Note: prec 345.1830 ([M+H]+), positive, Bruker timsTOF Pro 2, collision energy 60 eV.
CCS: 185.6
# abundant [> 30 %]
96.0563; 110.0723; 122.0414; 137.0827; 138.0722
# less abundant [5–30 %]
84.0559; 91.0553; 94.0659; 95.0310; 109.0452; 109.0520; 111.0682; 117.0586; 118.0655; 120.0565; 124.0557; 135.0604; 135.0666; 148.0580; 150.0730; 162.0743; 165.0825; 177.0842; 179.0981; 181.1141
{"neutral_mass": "344.1761", "precursor_ion": "C17H22FN6O+", "fragments": "181.1141 C10H14FN2+, 165.0825 C9H10FN2+, 150.0730 C9H9FN+, 138.0722 C8H9FN+, 122.0414 C7H5FN+", "diagnostic_ions": "109.0452 = fluorobenzyl", "formula": "C17H21FN6O", "rdbe": "10", "groups": "amide; secondary amine; aniline nitrogen; benzene ring; piperazine; aryl fluoride", "smiles": "Cc1nnc2n1CC(C(=O)N1CCN(c3ccccc3F)CC1)NC2"}
